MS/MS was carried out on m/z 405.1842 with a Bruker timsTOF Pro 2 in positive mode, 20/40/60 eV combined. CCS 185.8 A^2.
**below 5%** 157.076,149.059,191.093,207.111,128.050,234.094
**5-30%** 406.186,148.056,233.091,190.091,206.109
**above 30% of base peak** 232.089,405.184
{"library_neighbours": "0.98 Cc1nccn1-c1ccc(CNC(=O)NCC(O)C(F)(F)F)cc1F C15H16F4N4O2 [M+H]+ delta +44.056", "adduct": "[M+H]+", "candidate_formulas": "C19H30FO6P (+1.3 ppm), C22H21FN6O (+2.1 ppm), C27H23F3 (+4.3 ppm), C17H24N8O2S (+6.5 ppm); 124 CHNOPSFCl formulas within 10 ppm", "formula": "C22H21FN6O", "fragments": "232.089 C12H11FN3O+; 206.109 C11H13FN3+; 190.091 C11H11FN2+", "smiles": "Cc1nccn1-c1ccc(CNC(=O)NCc2ccc(-c3ccn[nH]3)cc2)cc1F"}
